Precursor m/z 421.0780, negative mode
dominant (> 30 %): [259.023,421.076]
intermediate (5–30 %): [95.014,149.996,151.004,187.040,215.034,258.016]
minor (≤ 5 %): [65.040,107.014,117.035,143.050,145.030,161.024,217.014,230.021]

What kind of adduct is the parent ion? [M-H]-
Calculate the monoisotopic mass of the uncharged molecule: 422.0849
Candidate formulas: C29H11FN2O (-0.6 ppm), C23H19ClN2O2S (-0.7 ppm), C19H18O11 (+0.9 ppm), C15H16FN8O2PS (+3.4 ppm); 143 CHNOPSFCl formulas within 5 ppm
Neutral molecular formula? C19H18O11
Superclass/class: Benzopyrans / 1-benzopyrans
Any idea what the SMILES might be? O=c1c2c(O)cc(OC3OC(CO)C(O)C(O)C3O)cc2oc2c(O)ccc(O)c12
Instrument: Orbitrap ID-X, MSn scans merged into one pseudo-MS2
Collision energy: stepped or merged NCE 20/40/45/60
